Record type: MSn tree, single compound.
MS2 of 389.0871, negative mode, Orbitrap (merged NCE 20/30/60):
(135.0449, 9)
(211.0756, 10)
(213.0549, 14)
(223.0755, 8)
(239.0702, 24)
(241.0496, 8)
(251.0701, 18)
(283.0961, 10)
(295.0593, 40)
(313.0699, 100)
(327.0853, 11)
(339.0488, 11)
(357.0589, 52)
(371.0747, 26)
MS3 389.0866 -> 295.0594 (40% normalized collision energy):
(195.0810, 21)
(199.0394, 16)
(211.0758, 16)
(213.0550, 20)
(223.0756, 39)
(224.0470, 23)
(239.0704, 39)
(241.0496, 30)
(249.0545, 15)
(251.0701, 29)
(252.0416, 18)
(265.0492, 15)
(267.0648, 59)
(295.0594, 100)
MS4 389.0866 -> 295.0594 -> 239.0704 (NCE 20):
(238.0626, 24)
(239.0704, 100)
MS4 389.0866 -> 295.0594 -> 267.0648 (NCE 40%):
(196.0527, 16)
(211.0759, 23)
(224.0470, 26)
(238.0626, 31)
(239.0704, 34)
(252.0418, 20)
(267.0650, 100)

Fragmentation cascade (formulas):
C19H17O9- -(C2H6O4)-> C17H11O5- -(C2O2)-> C15H11O3-
C19H17O9- -(C2H6O4)-> C17H11O5- -(CO)-> C16H11O4-
adduct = [M-H]-
formula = C19H18O9
smiles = COCc1c(O)c(C(=O)O)c(C)c2c1OC(=O)c1c(C)cc(O)c(CO)c1O2
